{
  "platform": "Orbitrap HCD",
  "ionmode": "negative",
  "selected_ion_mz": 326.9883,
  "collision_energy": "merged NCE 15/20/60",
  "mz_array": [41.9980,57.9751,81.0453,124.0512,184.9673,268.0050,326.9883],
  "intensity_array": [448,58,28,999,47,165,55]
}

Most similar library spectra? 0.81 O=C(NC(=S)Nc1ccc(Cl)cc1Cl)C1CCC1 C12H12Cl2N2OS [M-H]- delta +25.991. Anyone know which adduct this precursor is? [M-H]-. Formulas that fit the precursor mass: C12H10Cl2N4OS (+1.0 ppm), C12H9ClF4O2S (+2.4 ppm), C16H6F2N2S2 (+4.7 ppm); 53 CHNOPSFCl formulas within 5 ppm. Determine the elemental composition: C12H10Cl2N4OS. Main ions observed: 124.0512 C5H6N3O-; 57.9751 CNS-; 41.9980 CNO-. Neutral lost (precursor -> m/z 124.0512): C7H3Cl2NS. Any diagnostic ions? 41.9980 = cyanate. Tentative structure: Cn1nccc1C(=O)NC(=S)Nc1cc(Cl)cc(Cl)c1. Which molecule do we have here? 1-(3,5-Dichloro-phenyl)-3-(2-methyl-2H-pyrazole-3-carbonyl)-thiourea.
